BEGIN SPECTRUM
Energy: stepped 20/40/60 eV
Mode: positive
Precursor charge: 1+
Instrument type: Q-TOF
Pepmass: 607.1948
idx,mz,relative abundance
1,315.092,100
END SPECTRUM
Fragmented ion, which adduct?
[2M+Na]+
Assigned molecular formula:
C15H14F2N2O2
